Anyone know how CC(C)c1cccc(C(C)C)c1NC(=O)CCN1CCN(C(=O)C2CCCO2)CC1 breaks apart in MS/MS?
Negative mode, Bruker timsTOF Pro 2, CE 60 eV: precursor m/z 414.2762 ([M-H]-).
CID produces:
strong (>30%): 176.144 [C12H18N-] 128.071 [C6H10NO2-] 114.055 [C5H8NO2-] 110.061 [C6H8NO-] 98.062 [C5H8NO-]
medium (5-30%): 230.161 230.153 [C15H20NO-] 212.142 [C10H18N3O2-] 210.128 202.123 [C13H16NO-] 183.115 [C9H15N2O2-] 181.098 [C9H13N2O2-] 155.080 153.101 140.071 [C7H10NO2-] 84.045 [C4H6NO-]
Collision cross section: 212.4
